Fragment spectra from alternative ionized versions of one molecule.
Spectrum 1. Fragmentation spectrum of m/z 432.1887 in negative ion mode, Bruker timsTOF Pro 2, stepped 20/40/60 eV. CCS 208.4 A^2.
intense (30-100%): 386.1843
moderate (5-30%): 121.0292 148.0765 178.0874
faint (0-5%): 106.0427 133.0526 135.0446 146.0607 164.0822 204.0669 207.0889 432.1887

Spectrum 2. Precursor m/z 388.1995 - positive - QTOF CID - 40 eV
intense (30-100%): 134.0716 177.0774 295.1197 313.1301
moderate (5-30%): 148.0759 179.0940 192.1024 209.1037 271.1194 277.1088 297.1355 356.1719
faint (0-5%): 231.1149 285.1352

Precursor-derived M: 387.1905 from 432.1887 as [M+HCOO]-, 387.1922 from 388.1995 as [M+H]+.
1. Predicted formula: C19H25N5O4
2. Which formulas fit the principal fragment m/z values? from the [M+HCOO]- precursor, 386.1843 C19H24N5O4-; 178.0874 C10H12NO2-; 148.0765 C9H10NO-; 135.0446 C8H7O2-; 121.0292 C7H5O2-
3. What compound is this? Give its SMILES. COCc1nc2n(n1)CC(NC(=O)N1CCOC(c3cccc(O)c3)C1)CC2
